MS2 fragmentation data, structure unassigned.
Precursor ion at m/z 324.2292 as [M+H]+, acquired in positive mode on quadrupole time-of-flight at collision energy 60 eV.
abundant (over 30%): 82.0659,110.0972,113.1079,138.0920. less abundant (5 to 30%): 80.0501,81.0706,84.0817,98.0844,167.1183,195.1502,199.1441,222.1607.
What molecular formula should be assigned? C17H29N3O3
Structure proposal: COC(C)C(=O)N1CCN(C(=O)C2CN3CCC2CC3)CC1C
